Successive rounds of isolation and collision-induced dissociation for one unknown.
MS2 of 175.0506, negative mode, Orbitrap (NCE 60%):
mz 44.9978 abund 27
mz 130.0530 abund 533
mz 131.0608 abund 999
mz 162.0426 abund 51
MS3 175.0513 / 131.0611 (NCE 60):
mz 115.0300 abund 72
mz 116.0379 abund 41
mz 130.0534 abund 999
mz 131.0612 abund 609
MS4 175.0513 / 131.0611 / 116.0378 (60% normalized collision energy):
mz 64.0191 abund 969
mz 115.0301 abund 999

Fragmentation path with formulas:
C9H7N2O2-, minus CO2 gives C8H7N2-, minus CH3 gives C7H4N2-
Give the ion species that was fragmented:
[M-H]-
Identify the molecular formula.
C9H8N2O2
What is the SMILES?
Cc1nc2ccc(C(=O)O)cc2[nH]1
